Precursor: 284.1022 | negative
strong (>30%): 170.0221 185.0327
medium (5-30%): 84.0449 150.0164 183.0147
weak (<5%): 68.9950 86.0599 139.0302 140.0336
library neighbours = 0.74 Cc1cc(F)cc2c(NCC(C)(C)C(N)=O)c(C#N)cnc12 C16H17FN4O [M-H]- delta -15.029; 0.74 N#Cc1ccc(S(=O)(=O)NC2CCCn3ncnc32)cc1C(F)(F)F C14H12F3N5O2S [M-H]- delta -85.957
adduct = [M-H]-
formula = C13H14F3N3O
fragments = 185.0327 C8H4F3N2-, 170.0221 C8H3F3N-, 150.0164 C8H2F2N-, 84.0449 C4H6NO-
smiles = CC(C)(CNc1ccc(C#N)c(C(F)(F)F)c1)C(N)=O
name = 3-{[4-cyano-3-(trifluoromethyl)phenyl]amino}-2,2-dimethylpropanamide
instrument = Bruker timsTOF Pro 2
collision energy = 60 eV
ccs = 162.1
